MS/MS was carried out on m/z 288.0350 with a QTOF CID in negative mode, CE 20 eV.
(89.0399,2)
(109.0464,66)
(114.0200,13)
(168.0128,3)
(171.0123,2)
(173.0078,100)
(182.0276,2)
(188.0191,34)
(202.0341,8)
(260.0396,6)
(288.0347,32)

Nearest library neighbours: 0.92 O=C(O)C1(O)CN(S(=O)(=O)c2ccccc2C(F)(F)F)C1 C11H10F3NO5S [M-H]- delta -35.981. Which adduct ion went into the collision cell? [M-H]-. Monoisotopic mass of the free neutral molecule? 289.0420. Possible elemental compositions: C11H12FNO5S (+0.9 ppm), C13H9FN3O2P (+2.2 ppm), C15H4FN5O (+7.9 ppm), C8H14Cl2FN3O3 (+9.2 ppm), C17H5F2N3 (-10.0 ppm); 48 CHNOPSFCl formulas within 10 ppm. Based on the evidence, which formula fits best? C11H12FNO5S. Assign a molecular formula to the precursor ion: C11H11FNO5S-. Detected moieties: carboxylic acid, alcohol, sulfonamide, benzene ring, aryl fluoride. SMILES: Cc1cccc(F)c1S(=O)(=O)N1CC(O)(C(=O)O)C1.
